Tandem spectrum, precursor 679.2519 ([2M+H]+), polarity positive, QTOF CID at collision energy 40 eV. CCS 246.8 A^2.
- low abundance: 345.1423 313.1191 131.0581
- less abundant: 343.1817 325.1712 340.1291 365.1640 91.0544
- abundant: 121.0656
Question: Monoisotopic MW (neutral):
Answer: 339.1219
Question: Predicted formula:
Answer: C18H17N3O4
Question: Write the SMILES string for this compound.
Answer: COc1ccccc1CNC(=O)Cn1c(-c2ccccc2)noc1=O
Question: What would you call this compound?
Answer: N-[(2-methoxyphenyl)methyl]-2-(5-oxo-3-phenyl-4,5-dihydro-1,2,4-oxadiazol-4-yl)acetamide
